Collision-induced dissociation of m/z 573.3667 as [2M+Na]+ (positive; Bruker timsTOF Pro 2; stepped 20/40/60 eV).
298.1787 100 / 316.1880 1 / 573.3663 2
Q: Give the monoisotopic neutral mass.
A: 275.1885
Q: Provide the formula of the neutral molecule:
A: C17H25NO2
